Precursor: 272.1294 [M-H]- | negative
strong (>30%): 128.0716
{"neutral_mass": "273.1365", "formula": "C16H19NO3", "fragments": "128.0716 C6H10NO2-", "smiles": "O=C(NC1(C(=O)O)CCCC1)C1CCc2ccccc21", "instrument": "Bruker timsTOF Pro 2", "collision_energy": "40 eV", "ccs": "180.9"}
